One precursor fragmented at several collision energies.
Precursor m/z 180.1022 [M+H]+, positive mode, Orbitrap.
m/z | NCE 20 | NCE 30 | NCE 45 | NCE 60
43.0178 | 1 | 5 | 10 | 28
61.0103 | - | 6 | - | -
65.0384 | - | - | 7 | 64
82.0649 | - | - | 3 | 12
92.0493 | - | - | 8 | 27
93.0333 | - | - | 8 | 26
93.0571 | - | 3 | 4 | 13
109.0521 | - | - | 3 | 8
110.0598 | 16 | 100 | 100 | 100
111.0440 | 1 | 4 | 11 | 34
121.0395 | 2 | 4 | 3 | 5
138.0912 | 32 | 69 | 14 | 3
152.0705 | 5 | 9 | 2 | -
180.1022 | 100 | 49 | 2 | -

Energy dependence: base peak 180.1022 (C10H14NO2+) at low CE -> 110.0598 (C6H8NO+) at high CE.
fragments	138.0912 C8H12NO+; 110.0598 C6H8NO+; 93.0571 C6H7N+; 93.0333 C6H5O+; 92.0493 C6H6N+; 82.0649 C5H8N+; 65.0384 C5H5+; 43.0178 C2H3O+
formula	C10H13NO2
class	Benzenoids > Benzene and substituted derivatives > Anilides
smiles	CCOc1ccc(NC(C)=O)cc1
name	phenacetin
